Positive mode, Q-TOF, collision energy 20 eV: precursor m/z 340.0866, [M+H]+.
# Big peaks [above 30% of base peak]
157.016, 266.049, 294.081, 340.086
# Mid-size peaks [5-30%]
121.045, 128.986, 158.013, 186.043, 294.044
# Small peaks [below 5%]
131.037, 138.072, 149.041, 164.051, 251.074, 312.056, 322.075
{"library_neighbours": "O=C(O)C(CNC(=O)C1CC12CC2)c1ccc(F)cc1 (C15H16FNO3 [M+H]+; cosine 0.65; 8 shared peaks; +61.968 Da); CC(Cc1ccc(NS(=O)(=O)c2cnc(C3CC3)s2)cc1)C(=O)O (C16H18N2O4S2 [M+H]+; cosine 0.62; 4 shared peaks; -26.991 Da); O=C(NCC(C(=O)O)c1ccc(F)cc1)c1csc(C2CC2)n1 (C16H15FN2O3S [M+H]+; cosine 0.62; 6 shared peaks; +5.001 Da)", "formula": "C15H15ClFN3O3", "fragments": "294.081 C14H14ClFN3O+; 266.049 C12H10ClFN3O+; 157.016 C6H6ClN2O+", "smiles": "N(CC(C(=O)O)c1ccc(F)cc1)C(=O)c1c(Cl)cnn1CC"}
